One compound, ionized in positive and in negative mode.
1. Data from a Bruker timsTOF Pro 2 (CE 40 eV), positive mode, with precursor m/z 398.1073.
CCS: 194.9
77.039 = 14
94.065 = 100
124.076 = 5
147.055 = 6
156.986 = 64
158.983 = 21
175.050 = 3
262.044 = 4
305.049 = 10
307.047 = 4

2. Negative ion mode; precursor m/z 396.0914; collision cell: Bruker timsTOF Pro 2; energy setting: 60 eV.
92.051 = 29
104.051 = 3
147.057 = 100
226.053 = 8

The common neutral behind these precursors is 397.1000 from 398.1073 as [M+H]+, 397.0987 from 396.0914 as [M-H]-.
Give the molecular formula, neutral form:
C21H17ClFN3O2
Fragmentation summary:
from the [M+H]+ precursor, 305.049 C15H11ClFN2O2+; 156.986 C7H3ClFO+; 147.055 C8H7N2O+; 94.065 C6H8N+; 77.039 C6H5+
Compound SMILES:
Cc1ccc(NC(=O)Nc2ccccc2)cc1NC(=O)c1ccc(F)cc1Cl
Which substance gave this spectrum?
2-chloro-4-fluoro-N-{2-methyl-5-[(phenylcarbamoyl)amino]phenyl}benzamide
